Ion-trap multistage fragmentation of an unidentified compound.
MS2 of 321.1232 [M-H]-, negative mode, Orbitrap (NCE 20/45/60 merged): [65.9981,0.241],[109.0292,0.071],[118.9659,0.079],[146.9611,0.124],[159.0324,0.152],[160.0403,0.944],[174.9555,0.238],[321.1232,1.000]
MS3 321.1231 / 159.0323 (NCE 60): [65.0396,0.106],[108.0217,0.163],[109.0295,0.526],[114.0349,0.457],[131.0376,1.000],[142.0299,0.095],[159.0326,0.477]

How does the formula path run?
C19H17N2O3-, minus C10H12NO gives C9H5NO2-
1. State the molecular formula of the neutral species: C19H18N2O3
2. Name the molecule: TYRPHOSTIN AG 555
3. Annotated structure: N#CC(=Cc1ccc(O)c(O)c1)C(=O)NCCCc1ccccc1
